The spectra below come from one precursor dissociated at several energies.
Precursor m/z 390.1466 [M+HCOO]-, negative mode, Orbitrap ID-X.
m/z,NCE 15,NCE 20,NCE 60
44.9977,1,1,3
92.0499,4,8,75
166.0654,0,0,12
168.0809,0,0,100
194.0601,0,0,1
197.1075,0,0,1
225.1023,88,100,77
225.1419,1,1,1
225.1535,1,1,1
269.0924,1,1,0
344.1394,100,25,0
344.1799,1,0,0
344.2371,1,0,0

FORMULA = C21H19N3O2
SMILES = c1cccc(NC(=O)Nc2cccc(C(=O)N(C)c3ccccc3)c2)c1
NAME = 3-[(anilinocarbonyl)amino]-N-methyl-N-phenylbenzamide
